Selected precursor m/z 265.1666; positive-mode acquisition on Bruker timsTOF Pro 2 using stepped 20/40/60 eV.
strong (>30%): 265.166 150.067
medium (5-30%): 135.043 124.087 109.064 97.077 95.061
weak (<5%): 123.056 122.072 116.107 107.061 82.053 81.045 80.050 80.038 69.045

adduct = [M+H]+
neutral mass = 264.1586
precursor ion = C13H21N4O2+
fragments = 150.067 C7H8N3O+; 124.087 C6H10N3+; 109.064 C7H9O+
formula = C13H20N4O2
rdbe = 6
groups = urea, pyrimidine
smiles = CCc1ncc(NC(=O)NC2CCOC2(C)C)cn1
